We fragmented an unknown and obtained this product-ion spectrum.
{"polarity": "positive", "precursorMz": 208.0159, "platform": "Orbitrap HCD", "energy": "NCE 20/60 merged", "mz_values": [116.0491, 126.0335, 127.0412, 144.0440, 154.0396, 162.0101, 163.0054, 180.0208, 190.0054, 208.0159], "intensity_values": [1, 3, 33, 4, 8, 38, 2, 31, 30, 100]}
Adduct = [M+H]+
Neutral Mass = 207.0087
Fragments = 180.0208 C9H7ClNO+, 162.0101 C9H5ClN+, 127.0412 C9H5N+
Neutral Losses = CO (carbon monoxide) to 180.0208, CH2O2 (formic acid (or H2O + CO)) to 162.0101
Formula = C10H6ClNO2
Smiles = O=C(O)c1cc(Cl)cc2cccnc12
